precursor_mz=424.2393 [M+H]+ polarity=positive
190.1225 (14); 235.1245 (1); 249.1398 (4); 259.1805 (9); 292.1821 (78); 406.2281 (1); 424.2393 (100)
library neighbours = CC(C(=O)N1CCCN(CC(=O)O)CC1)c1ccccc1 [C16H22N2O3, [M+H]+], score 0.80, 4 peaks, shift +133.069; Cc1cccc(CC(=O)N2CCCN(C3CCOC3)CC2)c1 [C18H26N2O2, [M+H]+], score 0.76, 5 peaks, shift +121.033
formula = C25H30FN3O2
fragments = 292.1821 C16H23FN3O+, 259.1805 C16H23N2O+, 190.1225 C12H16NO+
smiles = Cc1cccc(CC(=O)N2CCCN(C3CCN(Cc4ccc(F)cc4)C3=O)CC2)c1
name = 1-[(4-FLUOROPHENYL)METHYL]-3-{4-[2-(3-METHYLPHENYL)ACETYL]-1,4-DIAZEPAN-1-YL}PYRROLIDIN-2-ONE
instrument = Orbitrap ID-X
collision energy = 20% (normalized)
